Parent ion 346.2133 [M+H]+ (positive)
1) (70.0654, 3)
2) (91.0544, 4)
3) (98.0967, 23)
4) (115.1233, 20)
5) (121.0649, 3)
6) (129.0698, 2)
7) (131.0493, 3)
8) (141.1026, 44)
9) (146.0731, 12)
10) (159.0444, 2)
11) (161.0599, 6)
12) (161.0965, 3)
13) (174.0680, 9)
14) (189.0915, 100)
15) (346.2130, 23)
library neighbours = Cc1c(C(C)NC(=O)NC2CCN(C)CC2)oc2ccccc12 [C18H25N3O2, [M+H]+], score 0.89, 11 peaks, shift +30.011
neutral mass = 345.2052
candidate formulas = C19H27N3O3 (+2.3 ppm), C18H32ClNO3 (-3.0 ppm), C13H28N7O2P (+5.3 ppm); 26 CHNOPSFCl formulas within 10 ppm
formula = C19H27N3O3
smiles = COc1ccc2oc(C(C)NC(=O)NC3CCN(C)CC3)c(C)c2c1
instrument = Bruker timsTOF Pro 2
collision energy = 20/40/60 eV combined
ccs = 186.4
